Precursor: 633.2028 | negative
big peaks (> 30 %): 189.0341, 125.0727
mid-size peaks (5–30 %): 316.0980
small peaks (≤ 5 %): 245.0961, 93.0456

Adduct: [2M-H]-
Neutral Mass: 317.1045
Formula: C12H19N3O5S
Rdbe: 5
Groups: carboxylic acid; methoxy; sulfonamide; piperidine; pyrazole
Smiles: COCCn1cc(S(=O)(=O)N2CCCCC2C(=O)O)cn1
Instrument: Bruker timsTOF Pro 2
Collision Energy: 60 eV
Ccs: 233.2
